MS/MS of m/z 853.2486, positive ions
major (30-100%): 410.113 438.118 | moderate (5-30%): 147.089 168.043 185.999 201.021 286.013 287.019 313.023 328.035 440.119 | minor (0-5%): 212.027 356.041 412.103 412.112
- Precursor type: [2M+Na]+
- Empirical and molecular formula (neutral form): C17H20F3N5O2S
- Identify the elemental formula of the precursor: C34H40F6N10NaO4S2+
- What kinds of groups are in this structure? amide, thioether, benzene ring, trifluoromethyl
- Resolved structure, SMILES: O=C(CSc1nnnn1C1CCCCC1)NCc1ccccc1OC(F)(F)F
- Which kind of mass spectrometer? Bruker timsTOF Pro 2
- Which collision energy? 60 eV
- CCS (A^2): 278.1
